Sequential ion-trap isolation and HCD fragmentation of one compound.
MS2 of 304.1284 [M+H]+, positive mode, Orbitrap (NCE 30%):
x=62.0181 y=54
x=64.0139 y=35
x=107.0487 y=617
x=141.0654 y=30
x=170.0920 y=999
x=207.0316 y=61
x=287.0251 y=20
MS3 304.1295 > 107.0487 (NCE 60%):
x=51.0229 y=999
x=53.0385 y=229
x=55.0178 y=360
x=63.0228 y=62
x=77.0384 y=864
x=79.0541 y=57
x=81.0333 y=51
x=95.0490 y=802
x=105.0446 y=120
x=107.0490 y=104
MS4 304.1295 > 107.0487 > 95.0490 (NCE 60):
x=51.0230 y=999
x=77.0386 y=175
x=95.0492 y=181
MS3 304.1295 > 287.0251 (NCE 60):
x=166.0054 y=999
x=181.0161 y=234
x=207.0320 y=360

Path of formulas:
C15H18N3O4+ -(C8H11N3O3)-> C7H7O+ -(C)-> C6H7O+
Formula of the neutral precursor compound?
C15H17N3O4
Resolved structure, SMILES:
O=C1NC(=O)C2(CCCN(C(=O)Cc3ccc(O)cc3)C2)N1
